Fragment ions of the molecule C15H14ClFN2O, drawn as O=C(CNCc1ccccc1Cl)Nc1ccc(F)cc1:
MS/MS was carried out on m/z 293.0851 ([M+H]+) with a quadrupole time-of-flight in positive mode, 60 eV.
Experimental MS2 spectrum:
- Abundant [over 30%]: 89.039 / 125.016
- Less abundant [5 to 30%]: 90.047 / 99.000
Collision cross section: 166.6
